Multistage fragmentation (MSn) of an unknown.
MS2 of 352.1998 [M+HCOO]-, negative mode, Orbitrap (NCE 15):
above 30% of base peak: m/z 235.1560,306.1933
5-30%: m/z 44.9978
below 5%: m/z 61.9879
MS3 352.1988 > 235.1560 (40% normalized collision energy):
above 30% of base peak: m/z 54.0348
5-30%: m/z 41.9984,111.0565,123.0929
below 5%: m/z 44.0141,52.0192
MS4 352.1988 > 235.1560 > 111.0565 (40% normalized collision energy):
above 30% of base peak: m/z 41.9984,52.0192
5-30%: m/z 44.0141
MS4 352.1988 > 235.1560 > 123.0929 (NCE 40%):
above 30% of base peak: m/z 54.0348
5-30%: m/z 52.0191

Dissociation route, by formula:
C16H26N5O4- -(C4H7NO3)-> C12H19N4O- -(C7H12N2)-> C5H7N2O-
C16H26N5O4- -(C4H7NO3)-> C12H19N4O- -(C5H8N2O)-> C7H11N2-
- Which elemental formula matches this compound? C15H25N5O2
- Candidate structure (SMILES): CC(C)c1cc(C(=O)NC2CCN(C(=O)NCC)C2)n(C)n1
